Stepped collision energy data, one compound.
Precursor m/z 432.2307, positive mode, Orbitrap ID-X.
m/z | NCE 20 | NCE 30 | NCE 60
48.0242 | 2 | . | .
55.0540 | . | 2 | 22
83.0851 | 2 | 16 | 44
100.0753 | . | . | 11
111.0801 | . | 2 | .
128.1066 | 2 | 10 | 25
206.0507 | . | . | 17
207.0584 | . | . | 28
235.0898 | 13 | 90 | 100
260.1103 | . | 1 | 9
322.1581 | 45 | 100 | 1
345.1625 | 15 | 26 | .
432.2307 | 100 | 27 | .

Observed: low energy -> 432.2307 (C23H34N3O3S+) base peak; high energy -> 235.0898 (C12H15N2OS+) base peak.
1. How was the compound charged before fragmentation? [M+H]+
2. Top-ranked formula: C23H33N3O3S
3. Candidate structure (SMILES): O(CC)c1cccc2sc(N(CCCN3CCOCC3)C(=O)C3CCCCC3)nc12
